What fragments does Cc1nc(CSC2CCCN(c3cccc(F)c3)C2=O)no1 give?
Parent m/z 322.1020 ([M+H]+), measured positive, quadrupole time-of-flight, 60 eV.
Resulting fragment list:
(85.011,29) (95.030,52) (115.055,18) (122.040,56) (124.056,100) (127.002,18) (135.051,31) (148.056,20) (162.072,50) (164.087,51) (192.082,33) (196.060,44)
Collision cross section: 169.8
